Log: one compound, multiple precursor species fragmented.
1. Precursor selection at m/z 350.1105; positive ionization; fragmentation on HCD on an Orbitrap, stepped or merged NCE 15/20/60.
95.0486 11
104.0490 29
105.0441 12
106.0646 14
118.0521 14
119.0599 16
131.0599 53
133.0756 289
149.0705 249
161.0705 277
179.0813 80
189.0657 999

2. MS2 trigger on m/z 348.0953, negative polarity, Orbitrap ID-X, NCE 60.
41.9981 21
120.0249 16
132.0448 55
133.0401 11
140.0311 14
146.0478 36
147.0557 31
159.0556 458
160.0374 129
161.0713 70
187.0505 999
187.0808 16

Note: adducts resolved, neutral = 349.1032 from 350.1105 as [M+H]+; 349.1026 from 348.0953 as [M-H]-.
1. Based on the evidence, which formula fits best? C17H14F3N3O2
2. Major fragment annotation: from the [M-H]- precursor, 187.0505 C10H7N2O2-, 161.0713 C9H9N2O-, 160.0374 C7H5F3N-, 159.0556 C9H7N2O-, 132.0448 C8H6NO-
3. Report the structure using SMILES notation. Cc1cc(C)n(CC(=O)Nc2ccccc2C(F)(F)F)c(=O)c1C#N
